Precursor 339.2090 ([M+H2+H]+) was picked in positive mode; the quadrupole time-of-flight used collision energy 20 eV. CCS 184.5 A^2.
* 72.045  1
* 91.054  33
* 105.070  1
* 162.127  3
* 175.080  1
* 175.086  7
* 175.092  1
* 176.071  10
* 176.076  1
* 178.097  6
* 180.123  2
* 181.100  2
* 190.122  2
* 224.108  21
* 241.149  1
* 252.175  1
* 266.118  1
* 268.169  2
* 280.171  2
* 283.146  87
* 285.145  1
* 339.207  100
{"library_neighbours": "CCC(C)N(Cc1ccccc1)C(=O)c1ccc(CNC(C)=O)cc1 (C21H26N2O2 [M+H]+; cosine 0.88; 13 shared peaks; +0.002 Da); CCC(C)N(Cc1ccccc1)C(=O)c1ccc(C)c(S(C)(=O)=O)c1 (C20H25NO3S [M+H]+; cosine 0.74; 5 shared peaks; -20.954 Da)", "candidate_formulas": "C18H28N2O2S (-3.2 ppm), C13H26ClFN6O (+6.0 ppm), C13H25F5N2O2 (+7.3 ppm), C15H26F6O (-8.1 ppm), C13H28N4O4S (+8.8 ppm); 33 CHNOPSFCl formulas within 10 ppm", "formula": "C18H28N2O2S", "smiles": "C1CCCC(CNC(=O)N(C)CC2CC(O)C2)(c2cccs2)C1", "name": "3-[(3-hydroxycyclobutyl)methyl]-3-methyl-1-{[1-(thiophen-2-yl)cyclohexyl]methyl}urea"}
